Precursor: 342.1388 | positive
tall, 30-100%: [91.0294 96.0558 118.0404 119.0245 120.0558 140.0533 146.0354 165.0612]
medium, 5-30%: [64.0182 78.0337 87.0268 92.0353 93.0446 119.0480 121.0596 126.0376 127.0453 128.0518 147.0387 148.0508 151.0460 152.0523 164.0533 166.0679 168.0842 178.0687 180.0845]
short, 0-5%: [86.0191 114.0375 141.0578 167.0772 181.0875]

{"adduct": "[M+H]+", "formula": "C17H19N5OS", "smiles": "Cc1nc(C2CCCN(C(=O)c3ccc4nncn4c3)C2)sc1C", "instrument": "Bruker timsTOF Pro 2", "collision_energy": "60 eV", "ccs": "182.8"}
